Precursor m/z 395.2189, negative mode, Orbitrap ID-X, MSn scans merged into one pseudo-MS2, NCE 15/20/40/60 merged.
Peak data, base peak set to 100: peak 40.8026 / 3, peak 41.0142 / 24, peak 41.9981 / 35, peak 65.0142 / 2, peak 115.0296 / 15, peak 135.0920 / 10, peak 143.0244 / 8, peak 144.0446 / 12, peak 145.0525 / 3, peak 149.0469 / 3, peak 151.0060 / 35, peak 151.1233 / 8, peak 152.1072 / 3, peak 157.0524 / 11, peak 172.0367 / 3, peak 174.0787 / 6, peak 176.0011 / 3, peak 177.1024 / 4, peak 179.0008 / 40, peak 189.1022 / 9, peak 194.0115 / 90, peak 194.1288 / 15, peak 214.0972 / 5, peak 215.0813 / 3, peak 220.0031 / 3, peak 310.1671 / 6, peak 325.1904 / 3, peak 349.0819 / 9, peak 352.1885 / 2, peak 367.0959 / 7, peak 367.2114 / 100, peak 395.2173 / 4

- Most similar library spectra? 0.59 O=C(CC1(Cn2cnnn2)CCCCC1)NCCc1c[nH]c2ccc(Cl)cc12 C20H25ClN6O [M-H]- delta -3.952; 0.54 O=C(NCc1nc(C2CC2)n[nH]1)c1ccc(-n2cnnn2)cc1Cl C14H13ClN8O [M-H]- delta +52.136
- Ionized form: [M-H]-
- Top-ranked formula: C21H28N6O2
- Fingerprint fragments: 41.9981 = cyanate
- Proposed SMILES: COc1ccc2[nH]cc(CCNC(=O)CC3(Cn4cnnn4)CCCCC3)c2c1
